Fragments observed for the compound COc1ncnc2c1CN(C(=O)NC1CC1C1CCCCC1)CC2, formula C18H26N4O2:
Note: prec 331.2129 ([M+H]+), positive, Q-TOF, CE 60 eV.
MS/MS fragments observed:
> {68.0506, 7%}
> {80.0505, 32%}
> {81.0704, 2%}
> {85.0406, 4%}
> {92.0501, 2%}
> {95.0617, 4%}
> {96.0454, 96%}
> {107.0613, 30%}
> {108.0453, 13%}
> {123.0560, 19%}
> {125.0717, 6%}
> {137.0719, 100%}
> {149.0720, 6%}
> {150.0692, 2%}
> {151.0510, 30%}
> {164.0827, 5%}
> {166.0982, 3%}
> {192.0772, 9%}
CCS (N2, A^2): 189.8
